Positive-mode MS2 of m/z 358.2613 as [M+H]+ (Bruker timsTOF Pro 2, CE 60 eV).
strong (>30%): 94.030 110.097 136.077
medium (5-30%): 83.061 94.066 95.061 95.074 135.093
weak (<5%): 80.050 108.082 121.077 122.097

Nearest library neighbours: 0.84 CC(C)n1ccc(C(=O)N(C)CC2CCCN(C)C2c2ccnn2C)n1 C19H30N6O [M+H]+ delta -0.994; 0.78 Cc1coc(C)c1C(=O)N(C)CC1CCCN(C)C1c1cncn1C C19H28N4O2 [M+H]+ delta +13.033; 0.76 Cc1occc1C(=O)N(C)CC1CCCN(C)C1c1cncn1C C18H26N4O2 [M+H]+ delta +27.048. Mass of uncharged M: 357.2529. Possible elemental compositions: C14H33F2N5O3 (-3.1 ppm), C20H31N5O (+3.3 ppm), C17H35N5OS (-6.2 ppm), C15H31F4N5 (+6.9 ppm); 10 CHNOPSFCl formulas within 10 ppm. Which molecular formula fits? C20H31N5O. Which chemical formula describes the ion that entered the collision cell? C20H32N5O+. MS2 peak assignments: 136.077 C8H10NO+, 110.097 C7H12N+, 94.030 C5H4NO+. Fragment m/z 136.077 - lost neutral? C12H22N4. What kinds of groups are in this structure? amide; tertiary amine; piperidine; imidazole. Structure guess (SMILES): C(=O)(c1cccn1C(C)C)N(C)CC1CCCN(C)C1c1cncn1C.
